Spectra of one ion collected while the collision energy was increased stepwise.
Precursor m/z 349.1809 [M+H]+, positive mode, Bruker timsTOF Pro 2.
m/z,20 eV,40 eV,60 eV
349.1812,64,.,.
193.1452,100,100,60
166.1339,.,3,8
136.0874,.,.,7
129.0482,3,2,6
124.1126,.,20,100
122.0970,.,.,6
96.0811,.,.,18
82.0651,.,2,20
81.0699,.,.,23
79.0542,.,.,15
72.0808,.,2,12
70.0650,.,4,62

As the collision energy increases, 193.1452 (C10H17N4+) gives way to 124.1126 (C8H14N+) as the dominant ion.
1. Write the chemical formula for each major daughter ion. 193.1452 C10H17N4+, 124.1126 C8H14N+, 96.0811 C6H10N+, 82.0651 C5H8N+, 81.0699 C6H9+, 79.0542 C6H7+, 72.0808 C4H10N+, 70.0650 C4H8N+
2. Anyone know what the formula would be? C16H24N6OS
3. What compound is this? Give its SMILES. n1c(NC(=O)C(C)N2CCCC(Cn3cncn3)C2)sc(C)c1C
4. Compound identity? N-(4,5-dimethyl-1,3-thiazol-2-yl)-2-{3-[(1H-1,2,4-triazol-1-yl)methyl]piperidin-1-yl}propanamide
